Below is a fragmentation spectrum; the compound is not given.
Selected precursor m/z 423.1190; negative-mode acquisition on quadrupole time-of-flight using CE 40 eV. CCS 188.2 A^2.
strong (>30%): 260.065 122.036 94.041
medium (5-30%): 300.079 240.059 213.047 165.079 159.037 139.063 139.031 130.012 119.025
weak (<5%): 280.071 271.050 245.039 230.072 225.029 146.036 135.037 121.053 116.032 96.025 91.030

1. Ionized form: [M-H]-
2. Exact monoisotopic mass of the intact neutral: 424.1271
3. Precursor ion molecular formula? C18H15F4N6O2-
4. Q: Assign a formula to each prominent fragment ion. 260.065 C10H9F3N3O2-; 122.036 C5H4N3O-; 94.041 C4H4N3-
5. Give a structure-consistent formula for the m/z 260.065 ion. C10H9F3N3O2-
6. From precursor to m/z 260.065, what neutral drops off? C8H6FN3
7. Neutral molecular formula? C18H16F4N6O2
8. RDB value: 12
9. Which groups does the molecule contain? amide, benzene ring, pyrrolidine, trifluoromethyl, aryl fluoride
10. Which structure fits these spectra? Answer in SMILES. O=C(CCc1nnc[nH]1)N1CCC(c2nc(-c3ccc(F)cc3)no2)(C(F)(F)F)C1
